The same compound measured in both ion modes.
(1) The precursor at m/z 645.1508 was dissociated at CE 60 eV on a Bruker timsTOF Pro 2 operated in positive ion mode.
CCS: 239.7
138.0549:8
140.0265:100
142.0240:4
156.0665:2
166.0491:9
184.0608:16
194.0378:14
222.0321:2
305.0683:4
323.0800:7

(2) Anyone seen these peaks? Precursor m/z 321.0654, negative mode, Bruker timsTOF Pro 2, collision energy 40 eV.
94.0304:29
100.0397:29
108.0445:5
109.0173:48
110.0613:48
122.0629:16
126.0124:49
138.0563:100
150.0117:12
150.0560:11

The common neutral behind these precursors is 322.0718 from 645.1508 as [2M+H]+, 322.0727 from 321.0654 as [M-H]-.
- Molecular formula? C15H15ClN2O4
- Main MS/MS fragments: from the [2M+H]+ precursor, 194.0378 C10H9ClNO+; 184.0608 C8H10NO4+; 166.0491 C8H8NO3+; 140.0265 C7H7ClN+; 138.0549 C7H8NO2+
- What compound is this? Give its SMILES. O=C(NC1(C(=O)O)CC1)C1CC(=O)N(c2ccc(Cl)cc2)C1
- Proper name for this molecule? 1-[1-(4-chlorophenyl)-5-oxopyrrolidine-3-amido]cyclopropane-1-carboxylic acid
